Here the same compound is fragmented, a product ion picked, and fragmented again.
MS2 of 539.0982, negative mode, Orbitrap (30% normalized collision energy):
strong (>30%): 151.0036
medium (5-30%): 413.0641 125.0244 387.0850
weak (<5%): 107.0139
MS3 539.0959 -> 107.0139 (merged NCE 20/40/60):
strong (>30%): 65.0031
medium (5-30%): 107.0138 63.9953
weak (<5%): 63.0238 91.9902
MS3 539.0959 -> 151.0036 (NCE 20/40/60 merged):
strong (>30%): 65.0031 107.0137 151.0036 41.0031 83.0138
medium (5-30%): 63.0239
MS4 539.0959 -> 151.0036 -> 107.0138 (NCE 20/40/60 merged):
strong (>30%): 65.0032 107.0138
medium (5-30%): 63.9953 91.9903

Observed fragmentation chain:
C30H19O10- -(C24H16O8)-> C6H3O2-
C30H19O10- -(C23H16O6)-> C7H3O4- -(CO2)-> C6H3O2-
ADDUCT: [M-H]-
FORMULA: C30H20O10
CLASS: Phenylpropanoids and polyketides > Flavonoids > Biflavonoids and polyflavonoids
SMILES: O=C1c2c(O)cc(O)cc2OC(c2ccc(O)cc2)C1c1c(O)cc(O)c2c(=O)cc(-c3ccc(O)cc3)oc12
NAME: Volkensiflavone
